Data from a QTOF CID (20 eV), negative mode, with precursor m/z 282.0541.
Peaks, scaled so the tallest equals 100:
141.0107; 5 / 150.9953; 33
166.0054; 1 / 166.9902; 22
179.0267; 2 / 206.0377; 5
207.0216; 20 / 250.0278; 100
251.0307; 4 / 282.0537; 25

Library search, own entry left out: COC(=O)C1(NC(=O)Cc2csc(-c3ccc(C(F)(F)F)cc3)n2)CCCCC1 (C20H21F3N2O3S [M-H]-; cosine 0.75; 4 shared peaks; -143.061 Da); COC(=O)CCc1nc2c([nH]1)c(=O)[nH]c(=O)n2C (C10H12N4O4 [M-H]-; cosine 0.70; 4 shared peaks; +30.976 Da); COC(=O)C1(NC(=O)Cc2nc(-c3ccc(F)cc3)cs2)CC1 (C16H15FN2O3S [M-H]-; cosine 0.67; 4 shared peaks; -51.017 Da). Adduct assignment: [M-H]-. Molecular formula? C13H14ClNO4. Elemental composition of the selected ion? C13H13ClNO4-. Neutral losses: CH4O (methanol) to 250.0278. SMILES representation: COC(=O)C1(NC(=O)Cc2cc(Cl)ccc2O)CC1.
